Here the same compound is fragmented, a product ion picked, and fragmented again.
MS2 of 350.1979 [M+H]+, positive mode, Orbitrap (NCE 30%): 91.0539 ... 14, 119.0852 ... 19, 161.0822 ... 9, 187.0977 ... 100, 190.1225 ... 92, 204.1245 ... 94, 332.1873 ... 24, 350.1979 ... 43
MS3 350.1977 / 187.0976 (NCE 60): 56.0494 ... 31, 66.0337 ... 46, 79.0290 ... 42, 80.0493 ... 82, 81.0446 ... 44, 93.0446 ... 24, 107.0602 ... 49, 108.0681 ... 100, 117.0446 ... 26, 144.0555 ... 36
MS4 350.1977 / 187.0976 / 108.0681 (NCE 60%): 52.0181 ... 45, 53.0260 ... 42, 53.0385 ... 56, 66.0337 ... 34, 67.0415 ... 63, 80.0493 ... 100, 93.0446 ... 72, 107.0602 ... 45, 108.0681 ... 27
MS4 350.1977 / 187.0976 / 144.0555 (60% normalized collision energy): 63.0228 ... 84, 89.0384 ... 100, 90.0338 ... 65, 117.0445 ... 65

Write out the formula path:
C20H24N5O+, minus C10H13NO gives C10H11N4+, minus C4H3N2 gives C6H8N2+
C20H24N5O+, minus C10H13NO gives C10H11N4+, minus C2H5N gives C8H6N3+
Formula: C20H23N5O
Smiles: CCC(C(=O)NCCNc1ccc(-n2cccc2)nn1)c1ccccc1
